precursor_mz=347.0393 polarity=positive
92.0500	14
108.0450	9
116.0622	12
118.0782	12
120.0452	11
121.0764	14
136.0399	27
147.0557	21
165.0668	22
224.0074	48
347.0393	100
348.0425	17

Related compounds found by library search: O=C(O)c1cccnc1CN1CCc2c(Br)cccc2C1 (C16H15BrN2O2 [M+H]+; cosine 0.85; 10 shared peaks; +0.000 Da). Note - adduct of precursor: [M+H]+. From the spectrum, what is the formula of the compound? C16H15BrN2O2. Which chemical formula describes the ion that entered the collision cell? C16H16BrN2O2+. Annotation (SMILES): O=C(O)c1cccnc1CN1CCc2cc(Br)ccc2C1. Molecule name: 2-[(6-bromo-1,2,3,4-tetrahydroisoquinolin-2-yl)methyl]pyridine-3-carboxylic acid. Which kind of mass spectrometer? Bruker timsTOF Pro 2. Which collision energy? 20/40/60 eV combined. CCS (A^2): 172.4.
